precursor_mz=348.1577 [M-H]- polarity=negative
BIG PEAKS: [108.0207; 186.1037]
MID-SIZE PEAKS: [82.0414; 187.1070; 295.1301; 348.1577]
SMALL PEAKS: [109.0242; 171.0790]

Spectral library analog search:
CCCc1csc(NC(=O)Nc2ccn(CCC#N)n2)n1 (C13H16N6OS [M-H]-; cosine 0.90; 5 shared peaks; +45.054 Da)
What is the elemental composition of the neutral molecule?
C18H19N7O
Annotated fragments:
295.1301 C15H15N6O-; 186.1037 C11H12N3-; 108.0207 C4H2N3O-; 82.0414 C3H4N3-
Predicted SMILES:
Cc1ccccc1-c1cc(NC(=O)Nc2ccn(CCC#N)n2)n(C)n1
Which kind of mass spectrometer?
Bruker timsTOF Pro 2
CE:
20 eV
Collision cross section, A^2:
198.4
